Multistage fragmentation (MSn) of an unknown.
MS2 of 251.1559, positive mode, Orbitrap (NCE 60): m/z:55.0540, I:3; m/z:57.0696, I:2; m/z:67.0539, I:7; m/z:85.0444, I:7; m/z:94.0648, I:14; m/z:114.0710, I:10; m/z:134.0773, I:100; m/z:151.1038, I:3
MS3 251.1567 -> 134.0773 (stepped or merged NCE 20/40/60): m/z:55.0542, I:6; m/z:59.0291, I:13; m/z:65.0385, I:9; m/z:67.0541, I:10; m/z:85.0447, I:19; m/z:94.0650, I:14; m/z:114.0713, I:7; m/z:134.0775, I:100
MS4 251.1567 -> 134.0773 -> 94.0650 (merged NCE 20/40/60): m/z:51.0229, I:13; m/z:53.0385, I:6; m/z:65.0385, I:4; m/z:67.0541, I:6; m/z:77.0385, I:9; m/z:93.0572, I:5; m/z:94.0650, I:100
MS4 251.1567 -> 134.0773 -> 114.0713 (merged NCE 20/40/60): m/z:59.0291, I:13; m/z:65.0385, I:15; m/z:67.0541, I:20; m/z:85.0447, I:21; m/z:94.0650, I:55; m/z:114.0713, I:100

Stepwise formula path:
C11H21F2N2O2+ -(C5H11NO2)-> C6H10F2N+ -(F2H2)-> C6H8N+
C11H21F2N2O2+ -(C5H11NO2)-> C6H10F2N+ -(FH)-> C6H9FN+
Question: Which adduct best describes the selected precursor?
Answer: [M+H]+
Question: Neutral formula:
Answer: C11H20F2N2O2
Question: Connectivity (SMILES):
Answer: CC(C)(C)OC(=O)NCC1CCC(F)(F)CN1
